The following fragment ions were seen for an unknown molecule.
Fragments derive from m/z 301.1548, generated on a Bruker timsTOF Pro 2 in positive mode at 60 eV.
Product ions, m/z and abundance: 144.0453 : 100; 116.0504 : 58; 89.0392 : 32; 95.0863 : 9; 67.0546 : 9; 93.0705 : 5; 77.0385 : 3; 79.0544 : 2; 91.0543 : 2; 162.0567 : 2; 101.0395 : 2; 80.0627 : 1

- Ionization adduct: [M+H]+
- Predicted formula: C17H20N2O3
- Please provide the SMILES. C1CCCC(O)(CNC(=O)c2cc(=O)c3ccccc3[nH]2)C1
